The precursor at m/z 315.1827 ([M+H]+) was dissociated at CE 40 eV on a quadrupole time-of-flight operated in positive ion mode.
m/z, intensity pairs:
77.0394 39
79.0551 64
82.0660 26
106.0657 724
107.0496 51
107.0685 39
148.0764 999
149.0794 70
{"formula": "C17H22N4O2", "smiles": "CC(=O)Nc1cccc(CN2CCC(c3nc(C)no3)CC2)c1", "name": "N-(3-{[4-(3-methyl-1,2,4-oxadiazol-5-yl)piperidin-1-yl]methyl}phenyl)acetamide"}
